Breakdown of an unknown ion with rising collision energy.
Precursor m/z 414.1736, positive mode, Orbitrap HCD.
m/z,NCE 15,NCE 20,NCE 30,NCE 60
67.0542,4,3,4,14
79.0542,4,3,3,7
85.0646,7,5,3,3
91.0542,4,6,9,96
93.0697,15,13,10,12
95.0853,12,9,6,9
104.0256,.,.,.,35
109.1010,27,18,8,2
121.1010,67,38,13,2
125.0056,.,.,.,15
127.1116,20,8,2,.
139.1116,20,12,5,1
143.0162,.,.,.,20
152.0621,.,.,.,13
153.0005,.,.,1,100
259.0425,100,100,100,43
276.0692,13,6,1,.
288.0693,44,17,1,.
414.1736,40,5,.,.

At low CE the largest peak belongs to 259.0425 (C14H11O3S+); by high CE, 153.0005 (C7H5O2S+) is largest.
adduct	[M+H]+
fragments	288.0693 C15H14NO3S+, 276.0692 C14H14NO3S+, 259.0425 C14H11O3S+, 153.0005 C7H5O2S+, 143.0162 C6H7O2S+, 139.1116 C9H15O+, 127.1116 C8H15O+, 125.0056 C6H5OS+
formula	C23H27NO4S
smiles	CC1(CNC(=O)c2cccc(S(=O)(=O)Cc3ccccc3)c2)CCOC1C1CC1
